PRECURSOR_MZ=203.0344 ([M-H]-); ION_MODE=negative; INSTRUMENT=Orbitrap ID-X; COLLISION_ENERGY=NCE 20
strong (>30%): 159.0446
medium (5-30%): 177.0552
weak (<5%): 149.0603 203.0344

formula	C11H8O4
neutral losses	CO2 (carbon dioxide) to 159.0446
rdbe	8
name	3-methyl-4-oxo-4H-chromene-2-carboxylic acid
smiles	O=C(O)c1oc2ccccc2c(=O)c1C
